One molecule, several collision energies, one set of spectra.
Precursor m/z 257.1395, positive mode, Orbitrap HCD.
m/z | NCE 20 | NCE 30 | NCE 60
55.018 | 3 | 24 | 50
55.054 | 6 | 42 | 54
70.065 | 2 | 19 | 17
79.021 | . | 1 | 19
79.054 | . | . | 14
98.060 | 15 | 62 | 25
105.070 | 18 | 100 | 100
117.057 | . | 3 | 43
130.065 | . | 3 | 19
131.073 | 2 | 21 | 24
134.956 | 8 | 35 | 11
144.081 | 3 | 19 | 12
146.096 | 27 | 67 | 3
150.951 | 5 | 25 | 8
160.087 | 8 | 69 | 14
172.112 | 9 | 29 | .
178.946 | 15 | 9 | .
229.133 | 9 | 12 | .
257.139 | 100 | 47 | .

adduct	[M+H]+
formula	C14H16N4O
smiles	Cc1ccc(-c2cn(CC3CNC(=O)C3)nn2)cc1
